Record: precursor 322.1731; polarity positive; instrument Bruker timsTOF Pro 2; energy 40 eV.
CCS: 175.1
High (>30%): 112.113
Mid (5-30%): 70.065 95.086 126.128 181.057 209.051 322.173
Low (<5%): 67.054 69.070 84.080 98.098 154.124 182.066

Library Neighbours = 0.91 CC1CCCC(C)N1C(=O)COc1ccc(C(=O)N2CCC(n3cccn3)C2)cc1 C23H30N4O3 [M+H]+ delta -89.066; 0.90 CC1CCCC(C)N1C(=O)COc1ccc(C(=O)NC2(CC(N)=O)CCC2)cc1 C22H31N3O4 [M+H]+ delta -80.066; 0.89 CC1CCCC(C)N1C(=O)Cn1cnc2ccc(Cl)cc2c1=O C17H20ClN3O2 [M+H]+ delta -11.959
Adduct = [M+H-H2O]+
Candidate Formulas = C12H29N5O2S2 (+0.4 ppm), C17H23F2N3O2 (+1.6 ppm), C11H25N5O7 (+2.9 ppm), C10H20F3N9O (+6.2 ppm), C13H19F2N9 (+9.6 ppm); 32 CHNOPSFCl formulas within 10 ppm
Formula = C17H23F2N3O2
Fragments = 181.057 C9H7F2N2+; 126.128 C8H16N+; 112.113 C7H14N+; 95.086 C7H11+; 70.065 C4H8N+
Smiles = CC(=O)Nc1cc(F)c(F)cc1NCC(=O)N1C(C)CCCC1C
